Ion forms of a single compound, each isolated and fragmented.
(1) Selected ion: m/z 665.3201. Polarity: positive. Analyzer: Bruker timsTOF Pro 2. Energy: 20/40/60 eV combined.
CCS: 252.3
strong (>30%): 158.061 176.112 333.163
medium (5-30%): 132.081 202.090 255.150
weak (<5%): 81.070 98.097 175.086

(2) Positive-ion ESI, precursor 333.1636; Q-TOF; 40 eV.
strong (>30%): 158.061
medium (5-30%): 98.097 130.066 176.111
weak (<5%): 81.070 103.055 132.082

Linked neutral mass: 332.1564 from 665.3201 as [2M+H]+, 332.1563 from 333.1636 as [M+H]+
formula	C18H24N2O2S
fragments	from the [2M+H]+ precursor, 333.163 C18H25N2O2S+; 255.150 C16H19N2O+; 202.090 C9H16NO2S+; 176.112 C8H18NOS+; 158.061 C10H8NO+
smiles	c1(C(=O)NC2CCCC(S(=O)CC)C2)c(C)[nH]c2ccccc12
